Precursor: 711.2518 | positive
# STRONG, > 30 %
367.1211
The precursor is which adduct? [2M+Na]+
State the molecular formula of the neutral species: C17H20N4O2S
Assign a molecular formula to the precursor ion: C34H40N8NaO4S2+
Instrument: Bruker timsTOF Pro 2
Which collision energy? 20 eV
CCS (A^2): 250.5
